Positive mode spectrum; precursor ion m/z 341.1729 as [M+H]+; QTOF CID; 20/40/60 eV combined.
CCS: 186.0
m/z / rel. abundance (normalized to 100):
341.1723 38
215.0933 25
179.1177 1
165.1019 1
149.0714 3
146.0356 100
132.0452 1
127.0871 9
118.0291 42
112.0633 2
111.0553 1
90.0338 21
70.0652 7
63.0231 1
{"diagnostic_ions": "70.0652 = pyrrolinium (proline/pyrrolidine immonium)", "formula": "C17H20N6O2", "name": "5-[2-(5-methoxy-1,3-dimethyl-1H-pyrazol-4-yl)pyrrolidine-1-carbonyl]-1H-1,2,3-benzotriazole", "smiles": "COc1c(C2CCCN2C(=O)c2ccc3[nH]nnc3c2)c(C)nn1C"}
